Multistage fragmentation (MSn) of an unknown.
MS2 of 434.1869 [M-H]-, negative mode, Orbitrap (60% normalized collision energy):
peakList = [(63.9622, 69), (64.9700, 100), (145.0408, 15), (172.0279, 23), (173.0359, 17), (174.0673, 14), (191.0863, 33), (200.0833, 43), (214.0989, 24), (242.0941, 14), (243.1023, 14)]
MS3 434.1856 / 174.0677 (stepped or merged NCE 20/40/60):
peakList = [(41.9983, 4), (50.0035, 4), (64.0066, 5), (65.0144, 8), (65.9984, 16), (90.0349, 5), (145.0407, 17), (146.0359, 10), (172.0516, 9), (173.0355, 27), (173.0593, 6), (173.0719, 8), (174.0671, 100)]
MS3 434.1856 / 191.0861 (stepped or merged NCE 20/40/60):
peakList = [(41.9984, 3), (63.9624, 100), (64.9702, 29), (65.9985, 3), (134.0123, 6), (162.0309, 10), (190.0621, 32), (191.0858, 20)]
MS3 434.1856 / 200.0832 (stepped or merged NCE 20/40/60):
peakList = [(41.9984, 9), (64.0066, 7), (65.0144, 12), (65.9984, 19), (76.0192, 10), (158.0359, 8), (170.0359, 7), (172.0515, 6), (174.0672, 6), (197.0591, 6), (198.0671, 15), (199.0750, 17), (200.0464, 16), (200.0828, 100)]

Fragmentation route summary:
C20H28N5O4S-, minus C11H20N2O3S gives C9H8N3O-
C20H28N5O4S-, minus C13H13N3O2 gives C7H15N2O2S-
C20H28N5O4S-, minus C9H18N2O3S gives C11H10N3O-
formula: C20H29N5O4S
smiles: CCCN1CCN(S(=O)(=O)c2cc(-c3[nH]ncc3C(=O)N3CCCC3)oc2C)CC1
name: 1-({2-METHYL-5-[4-(PYRROLIDINE-1-CARBONYL)-1H-PYRAZOL-5-YL]FURAN-3-YL}SULFONYL)-4-PROPYLPIPERAZINE
